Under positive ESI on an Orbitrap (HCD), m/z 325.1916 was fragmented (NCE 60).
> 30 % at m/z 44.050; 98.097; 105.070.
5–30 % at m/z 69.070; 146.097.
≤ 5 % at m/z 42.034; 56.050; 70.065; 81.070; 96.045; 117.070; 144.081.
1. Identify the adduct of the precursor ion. [M+H]+
2. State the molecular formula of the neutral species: C20H24N2O2
3. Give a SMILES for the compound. c1c(C)cccc1CC(=O)N1CCCC(COc2ccncc2)C1
